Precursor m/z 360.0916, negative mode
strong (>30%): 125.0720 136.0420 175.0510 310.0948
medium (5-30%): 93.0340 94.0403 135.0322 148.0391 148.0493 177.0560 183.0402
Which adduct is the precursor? [M-H]-
Best-fit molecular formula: C16H13F2N5O3
Which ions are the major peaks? 310.0948 C15H12N5O3-; 148.0391 C8H6NO2-; 93.0340 C6H5O-
Functional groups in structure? amide, benzene ring
In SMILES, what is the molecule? NC(=O)c1ccc(OCc2nnnn2-c2ccc(OC(F)F)cc2)cc1
MS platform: Bruker timsTOF Pro 2
Which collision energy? stepped 20/40/60 eV
Collision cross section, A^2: 169.4
